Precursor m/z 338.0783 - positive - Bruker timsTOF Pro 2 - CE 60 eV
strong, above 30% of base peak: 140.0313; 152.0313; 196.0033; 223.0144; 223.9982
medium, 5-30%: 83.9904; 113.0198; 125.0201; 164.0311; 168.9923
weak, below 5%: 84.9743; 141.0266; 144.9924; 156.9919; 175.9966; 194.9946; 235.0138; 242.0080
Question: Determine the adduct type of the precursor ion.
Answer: [M+H]+
Question: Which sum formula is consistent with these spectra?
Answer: C15H13F2N3O2S
Question: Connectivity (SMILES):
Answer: CC1C(=O)NCCN1C(=O)c1csc(-c2ccc(F)c(F)c2)n1
